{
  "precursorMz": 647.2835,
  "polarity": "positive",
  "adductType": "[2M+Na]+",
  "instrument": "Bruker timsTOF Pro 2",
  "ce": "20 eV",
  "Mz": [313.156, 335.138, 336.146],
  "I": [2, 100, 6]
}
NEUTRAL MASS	312.1474
FORMULA	C18H20N2O3
PRECURSOR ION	C36H40N4NaO6+
